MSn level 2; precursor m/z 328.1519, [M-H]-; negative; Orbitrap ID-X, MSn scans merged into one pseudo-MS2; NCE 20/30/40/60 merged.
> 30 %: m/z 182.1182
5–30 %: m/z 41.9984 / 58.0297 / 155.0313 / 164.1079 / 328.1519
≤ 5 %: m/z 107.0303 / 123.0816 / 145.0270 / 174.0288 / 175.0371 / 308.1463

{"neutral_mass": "329.1603", "formula": "C17H22F3NO2", "fragments": "182.1182 C10H16NO2-; 58.0297 C2H4NO-; 41.9984 CNO-", "diagnostic_ions": "41.9984 = cyanate", "rdbe": "6", "smiles": "O=C(CC1CCCCC1)NCC(O)c1ccc(C(F)(F)F)cc1"}
